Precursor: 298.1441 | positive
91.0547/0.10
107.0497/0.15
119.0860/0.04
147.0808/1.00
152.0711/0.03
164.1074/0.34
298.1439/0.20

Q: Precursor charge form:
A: [M+H]+
Q: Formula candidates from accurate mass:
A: C10H21ClFN5O2 (+0.1 ppm), C18H19NO3 (+1.1 ppm), C11H24FN3OS2 (+7.9 ppm), C13H25F2NS2 (-9.5 ppm); 26 CHNOPSFCl formulas within 10 ppm
Q: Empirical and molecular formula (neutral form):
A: C18H19NO3
Q: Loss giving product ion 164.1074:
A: C8H6O2
Q: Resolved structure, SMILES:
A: CC(NC(=O)Cc1ccc(O)cc1)C1COc2ccccc21
Q: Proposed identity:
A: N-[1-(2,3-dihydro-1-benzofuran-3-yl)ethyl]-2-(4-hydroxyphenyl)acetamide
Q: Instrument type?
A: Bruker timsTOF Pro 2
Q: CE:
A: 20 eV
Q: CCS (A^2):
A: 168.8
